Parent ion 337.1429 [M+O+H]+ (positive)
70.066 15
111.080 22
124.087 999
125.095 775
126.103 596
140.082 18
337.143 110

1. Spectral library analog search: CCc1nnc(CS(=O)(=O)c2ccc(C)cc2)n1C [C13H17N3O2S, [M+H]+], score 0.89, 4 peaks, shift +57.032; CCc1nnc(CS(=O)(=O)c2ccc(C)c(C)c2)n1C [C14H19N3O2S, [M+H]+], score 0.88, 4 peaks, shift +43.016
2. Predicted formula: C16H21ClN4O
3. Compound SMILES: CCc1nnc(CN2CCC(Oc3ccccc3Cl)C2)n1C
4. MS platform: Bruker timsTOF Pro 2
5. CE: stepped 20/40/60 eV
6. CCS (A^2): 176.2
